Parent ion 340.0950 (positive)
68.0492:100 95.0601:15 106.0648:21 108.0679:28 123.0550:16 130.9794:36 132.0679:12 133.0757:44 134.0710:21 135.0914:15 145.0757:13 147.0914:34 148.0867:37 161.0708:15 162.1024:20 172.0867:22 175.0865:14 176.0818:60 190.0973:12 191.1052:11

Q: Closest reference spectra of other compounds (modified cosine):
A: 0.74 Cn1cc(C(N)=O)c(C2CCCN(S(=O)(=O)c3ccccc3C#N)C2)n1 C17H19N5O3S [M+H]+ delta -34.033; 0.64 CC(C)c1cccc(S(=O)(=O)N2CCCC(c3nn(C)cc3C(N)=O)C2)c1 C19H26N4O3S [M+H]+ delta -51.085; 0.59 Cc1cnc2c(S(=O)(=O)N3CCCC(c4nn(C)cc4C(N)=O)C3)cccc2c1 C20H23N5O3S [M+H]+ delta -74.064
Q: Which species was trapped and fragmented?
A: [M+H]+
Q: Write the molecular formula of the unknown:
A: C14H17N3O5S
Q: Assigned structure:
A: Cn1cc(C(=O)O)c(C2CCCN(S(=O)(=O)c3ccoc3)C2)n1
Q: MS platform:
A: Orbitrap ID-X
Q: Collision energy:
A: 60% (normalized)
